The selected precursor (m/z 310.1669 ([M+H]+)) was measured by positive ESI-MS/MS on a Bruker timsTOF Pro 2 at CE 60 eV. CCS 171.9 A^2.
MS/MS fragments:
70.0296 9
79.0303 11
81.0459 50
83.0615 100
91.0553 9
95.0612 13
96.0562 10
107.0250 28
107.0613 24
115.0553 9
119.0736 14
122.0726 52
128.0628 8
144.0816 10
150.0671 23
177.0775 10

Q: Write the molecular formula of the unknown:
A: C17H19N5O
Q: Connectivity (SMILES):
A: Cc1noc2ncnc(N3CCN(C)CC3c3ccccc3)c12
Q: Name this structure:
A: 4-methyl-1-{3-methyl-[1,2]oxazolo[5,4-d]pyrimidin-4-yl}-2-phenylpiperazine
